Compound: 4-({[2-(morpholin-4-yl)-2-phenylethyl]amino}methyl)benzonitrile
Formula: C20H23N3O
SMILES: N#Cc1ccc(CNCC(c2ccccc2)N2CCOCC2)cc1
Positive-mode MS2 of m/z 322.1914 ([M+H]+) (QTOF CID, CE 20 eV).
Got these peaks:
Big peaks: [235.1236]
Mid-size peaks: [190.1235 116.0504]
Small peaks: [88.0768 322.1916]
